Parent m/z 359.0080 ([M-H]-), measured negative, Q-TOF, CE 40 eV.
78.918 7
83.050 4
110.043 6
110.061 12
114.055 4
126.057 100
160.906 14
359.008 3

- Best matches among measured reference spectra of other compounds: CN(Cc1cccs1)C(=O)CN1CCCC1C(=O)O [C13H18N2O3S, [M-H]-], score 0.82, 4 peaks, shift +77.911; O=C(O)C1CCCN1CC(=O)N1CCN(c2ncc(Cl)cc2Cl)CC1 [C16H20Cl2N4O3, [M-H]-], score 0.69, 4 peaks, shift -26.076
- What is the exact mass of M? 360.0143
- Molecular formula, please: C13H17BrN2O3S
- Diagnostic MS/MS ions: 78.918 = bromide
- List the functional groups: carboxylic acid; amide; tertiary amine; pyrrolidine; thiophene; aryl bromide
- Suggested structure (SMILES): CN(Cc1cc(Br)cs1)C(=O)CN1CCCC1C(=O)O
